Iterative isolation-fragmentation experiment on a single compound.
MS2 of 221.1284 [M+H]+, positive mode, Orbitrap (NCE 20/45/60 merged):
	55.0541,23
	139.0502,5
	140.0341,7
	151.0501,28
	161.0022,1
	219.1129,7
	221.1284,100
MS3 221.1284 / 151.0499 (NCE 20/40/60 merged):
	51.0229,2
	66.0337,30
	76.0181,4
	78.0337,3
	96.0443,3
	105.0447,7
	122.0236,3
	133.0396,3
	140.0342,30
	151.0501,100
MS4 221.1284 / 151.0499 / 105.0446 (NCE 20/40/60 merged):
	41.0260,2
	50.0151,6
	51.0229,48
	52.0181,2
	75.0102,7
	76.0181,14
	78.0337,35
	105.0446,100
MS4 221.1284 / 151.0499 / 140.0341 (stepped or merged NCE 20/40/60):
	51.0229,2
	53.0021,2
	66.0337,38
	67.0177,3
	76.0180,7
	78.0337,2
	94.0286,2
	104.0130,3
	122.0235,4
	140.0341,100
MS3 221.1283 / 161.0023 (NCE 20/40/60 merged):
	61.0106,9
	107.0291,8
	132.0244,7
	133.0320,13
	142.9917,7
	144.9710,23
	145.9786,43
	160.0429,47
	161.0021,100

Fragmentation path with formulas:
C12H17N2O2+, minus C5H10 gives C7H7N2O2+, minus CH2O2 gives C6H5N2+
FORMULA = C12H16N2O2
SMILES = CC1CCCN(c2cc(C(=O)O)ccn2)C1
